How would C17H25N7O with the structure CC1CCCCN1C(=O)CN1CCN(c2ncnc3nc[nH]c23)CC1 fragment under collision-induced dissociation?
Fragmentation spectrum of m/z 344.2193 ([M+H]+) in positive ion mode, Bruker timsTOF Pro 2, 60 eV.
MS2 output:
188.094   100 C9H10N5+, 186.079   5 C9H8N5+, 174.078   4 C8H8N5+, 173.070   5, 171.067   4 C9H7N4+, 162.078   69 C7H8N5+, 160.062   9 C7H6N5+, 159.067   3 C8H7N4+, 148.062   4 C6H6N5+, 136.063   13 C5H6N5+, 135.067   15, 121.051   5 C5H5N4+, 119.036   32 C5H3N4+, 94.040   4, 82.066   9 C5H8N+, 80.049   3 C5H6N+
CCS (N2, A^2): 190.1
